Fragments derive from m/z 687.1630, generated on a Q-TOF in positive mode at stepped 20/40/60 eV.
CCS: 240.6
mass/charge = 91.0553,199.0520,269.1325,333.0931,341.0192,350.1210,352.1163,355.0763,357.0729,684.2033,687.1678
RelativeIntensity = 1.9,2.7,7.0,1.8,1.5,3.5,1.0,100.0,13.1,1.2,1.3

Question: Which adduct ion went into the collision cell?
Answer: [2M+Na]+
Question: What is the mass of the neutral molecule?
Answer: 332.0864
Question: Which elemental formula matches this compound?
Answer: C13H20N2O4S2
Question: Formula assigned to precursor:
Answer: C26H40N4NaO8S4+
Question: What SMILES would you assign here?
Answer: CS(=O)(=O)NC1CCCN(S(=O)(=O)Cc2ccccc2)C1
